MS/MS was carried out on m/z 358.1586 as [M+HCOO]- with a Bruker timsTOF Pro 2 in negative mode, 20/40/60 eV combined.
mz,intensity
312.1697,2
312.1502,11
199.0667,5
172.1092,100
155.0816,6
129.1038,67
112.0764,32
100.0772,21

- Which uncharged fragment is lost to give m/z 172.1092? C9H8F2O2
- So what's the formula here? C15H21F2N3O2
- Resolved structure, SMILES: CC(C)NC(=O)CCNC(=O)NCCc1cccc(F)c1F
